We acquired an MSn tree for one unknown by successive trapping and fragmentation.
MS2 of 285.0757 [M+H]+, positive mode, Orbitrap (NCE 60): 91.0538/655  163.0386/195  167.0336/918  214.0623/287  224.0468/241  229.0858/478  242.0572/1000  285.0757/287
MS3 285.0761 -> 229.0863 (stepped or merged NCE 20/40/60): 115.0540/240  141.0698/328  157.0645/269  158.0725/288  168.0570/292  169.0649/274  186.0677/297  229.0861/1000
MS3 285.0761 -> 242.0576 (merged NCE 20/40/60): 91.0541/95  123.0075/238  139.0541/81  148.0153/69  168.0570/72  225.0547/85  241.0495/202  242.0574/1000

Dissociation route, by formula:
C16H13O5+ -(C2O2)-> C14H13O3+
C16H13O5+ -(C2H3O)-> C14H10O4+
Q: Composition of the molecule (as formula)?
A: C16H12O5
Q: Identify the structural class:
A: Isoflavonoids
Q: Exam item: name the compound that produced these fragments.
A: Prunetin
Q: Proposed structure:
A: COc1cc(O)c2c(=O)c(-c3ccc(O)cc3)coc2c1
